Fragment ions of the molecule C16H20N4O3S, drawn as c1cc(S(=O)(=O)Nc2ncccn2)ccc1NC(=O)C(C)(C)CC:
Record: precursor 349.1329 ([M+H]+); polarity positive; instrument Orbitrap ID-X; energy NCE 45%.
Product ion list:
254.0843 81 C12H16NO3S+
192.1382 120 C12H18NO+
190.1225 245 C12H16NO+
176.0124 44
120.0443 37 C7H6NO+
96.0555 110 C4H6N3+
71.0854 999 C5H11+
43.0543 42 C3H7+
